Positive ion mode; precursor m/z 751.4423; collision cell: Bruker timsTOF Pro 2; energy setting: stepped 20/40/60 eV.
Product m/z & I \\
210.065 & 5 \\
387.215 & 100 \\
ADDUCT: [2M+Na]+
FORMULA: C22H28N4O
RDBE: 11
SMILES: CN(Cc1ccc(C(C)(C)C)cc1)C(=O)NCCc1cn2ccccc2n1
